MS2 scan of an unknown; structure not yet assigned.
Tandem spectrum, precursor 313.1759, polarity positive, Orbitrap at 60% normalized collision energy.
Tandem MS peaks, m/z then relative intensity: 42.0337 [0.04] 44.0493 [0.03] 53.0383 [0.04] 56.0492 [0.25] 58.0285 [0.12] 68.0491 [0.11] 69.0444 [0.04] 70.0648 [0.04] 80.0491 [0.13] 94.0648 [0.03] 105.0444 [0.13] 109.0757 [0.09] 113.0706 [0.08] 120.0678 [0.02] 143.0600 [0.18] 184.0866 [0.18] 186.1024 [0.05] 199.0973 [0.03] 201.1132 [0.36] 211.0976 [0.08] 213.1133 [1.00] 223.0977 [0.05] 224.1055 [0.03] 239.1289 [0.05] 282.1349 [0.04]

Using [M+H]+, the arithmetic 313.1759 - 1.0073 gives 312.1686 Da for M.
Mass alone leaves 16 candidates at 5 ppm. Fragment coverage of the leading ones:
C11H20F4N6 +0.2 ppm, 63%
C15H24N2O5 +0.3 ppm, 36%
C16H20N6O -4.0 ppm, 99%
Evidence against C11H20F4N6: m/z 58.0285 is matched only by C2H4NO+ from C16H20N6O.
The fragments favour C16H20N6O (-4.0 ppm; RDBE 10).
Fragment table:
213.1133 C12H13N4+, loss of C4H8N2O
201.1132 C11H13N4+, loss of C5H8N2O
184.0866 C11H10N3+, loss of C5H11N3O
143.0600 C9H7N2+, loss of C7H14N4O
105.0444 C6H5N2+, loss of C10H16N4O
80.0491 C5H6N+, loss of C11H15N5O
68.0491 C4H6N+, loss of C12H15N5O
58.0285 C2H4NO+, loss of C14H17N5
56.0492 C3H6N+, loss of C13H15N5O
Which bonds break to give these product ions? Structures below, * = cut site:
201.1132 *N(*)c1nc(-c2ccncc2)nc(C)c1C
184.0866 *c1nc(-c2ccncc2)nc(C)c1C
105.0444 *c1nc(*)c(C)c(C)n1
80.0491 *c1ccncc1
Verdict: 1-{1-[5,6-dimethyl-2-(pyridin-4-yl)pyrimidin-4-yl]azetidin-3-yl}-3-methylurea, formula C16H20N6O, SMILES CNC(=O)NC1CN(c2nc(-c3ccncc3)nc(C)c2C)C1.
